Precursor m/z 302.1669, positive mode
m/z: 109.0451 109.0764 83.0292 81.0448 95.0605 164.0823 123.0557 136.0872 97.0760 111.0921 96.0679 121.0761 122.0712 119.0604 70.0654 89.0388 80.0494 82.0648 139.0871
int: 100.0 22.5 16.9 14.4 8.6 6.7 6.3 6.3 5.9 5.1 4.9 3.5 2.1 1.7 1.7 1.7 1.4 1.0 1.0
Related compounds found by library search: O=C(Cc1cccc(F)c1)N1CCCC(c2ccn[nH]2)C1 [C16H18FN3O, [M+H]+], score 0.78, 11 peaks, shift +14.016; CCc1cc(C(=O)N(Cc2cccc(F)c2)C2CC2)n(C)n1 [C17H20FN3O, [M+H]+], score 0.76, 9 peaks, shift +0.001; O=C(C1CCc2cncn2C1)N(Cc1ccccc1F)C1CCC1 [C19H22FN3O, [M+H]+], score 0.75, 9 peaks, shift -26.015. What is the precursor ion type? [M+H]+. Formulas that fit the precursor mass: C14H21F2N3O2 (-1.9 ppm), C17H20FN3O (+1.9 ppm), C7H18F3N9O (+3.3 ppm), C12H26F2NO3P (-7.3 ppm); 21 CHNOPSFCl formulas within 10 ppm. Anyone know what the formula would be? C17H20FN3O. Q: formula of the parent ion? C17H21FN3O+. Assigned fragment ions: 164.0823 C8H10N3O+; 136.0872 C7H10N3+; 123.0557 C6H7N2O+; 109.0451 C7H6F+; 97.0760 C5H9N2+; 96.0679 C5H8N2+; 95.0605 C5H7N2+; 81.0448 C4H5N2+. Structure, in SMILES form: Cc1cc(C(=O)N(Cc2ccccc2F)C2CCC2)n(C)n1. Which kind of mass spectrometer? Bruker timsTOF Pro 2. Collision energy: 60 eV. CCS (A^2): 169.7.
